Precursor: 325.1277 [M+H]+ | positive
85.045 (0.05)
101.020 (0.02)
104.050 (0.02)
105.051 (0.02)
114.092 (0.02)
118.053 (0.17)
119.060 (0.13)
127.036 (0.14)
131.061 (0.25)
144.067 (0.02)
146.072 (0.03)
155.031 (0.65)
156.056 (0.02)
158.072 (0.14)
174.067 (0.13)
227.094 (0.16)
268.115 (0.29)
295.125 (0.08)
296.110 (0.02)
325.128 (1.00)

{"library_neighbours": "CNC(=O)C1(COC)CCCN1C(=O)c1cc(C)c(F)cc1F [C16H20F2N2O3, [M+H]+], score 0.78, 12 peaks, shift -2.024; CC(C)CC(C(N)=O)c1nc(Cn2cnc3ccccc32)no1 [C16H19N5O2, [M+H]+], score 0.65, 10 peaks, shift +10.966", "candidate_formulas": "C15H15F3N4O (+1.9 ppm), C12H17ClN8O (-3.0 ppm), C13H20F3N2O2P (-3.2 ppm), C13H21FO8 (-5.0 ppm), C8H20F3N4O4P (+9.2 ppm); 53 CHNOPSFCl formulas within 10 ppm", "formula": "C15H15F3N4O", "smiles": "CCC(CC(F)(F)F)c1nc(Cn2cnc3ccccc32)no1", "instrument": "Bruker timsTOF Pro 2", "collision_energy": "stepped 20/40/60 eV", "ccs": "170.7"}
